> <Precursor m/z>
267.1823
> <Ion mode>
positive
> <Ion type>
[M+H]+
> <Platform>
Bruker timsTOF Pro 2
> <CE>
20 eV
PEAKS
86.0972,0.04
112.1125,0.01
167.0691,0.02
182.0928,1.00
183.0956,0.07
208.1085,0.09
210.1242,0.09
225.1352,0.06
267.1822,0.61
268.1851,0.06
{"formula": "C13H22N4O2", "smiles": "COc1cc(OC)nc(N2CCN(C(C)C)CC2)n1"}
